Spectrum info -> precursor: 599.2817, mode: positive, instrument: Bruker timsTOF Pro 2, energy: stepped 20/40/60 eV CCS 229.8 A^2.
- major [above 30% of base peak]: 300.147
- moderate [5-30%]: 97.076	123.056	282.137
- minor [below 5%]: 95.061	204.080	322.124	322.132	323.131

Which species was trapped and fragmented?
[2M+H]+
Anyone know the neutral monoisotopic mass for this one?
299.1382
Based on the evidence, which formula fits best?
C15H17N5O2
Report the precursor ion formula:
C30H35N10O4+
Interpreted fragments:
300.147 C15H18N5O2+; 282.137 C15H16N5O+; 123.056 C6H7N2O+; 97.076 C5H9N2+
From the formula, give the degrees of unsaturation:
10
Give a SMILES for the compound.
c1ccc(N2CCNC2=O)cc1NC(=O)c1cn(C)nc1C
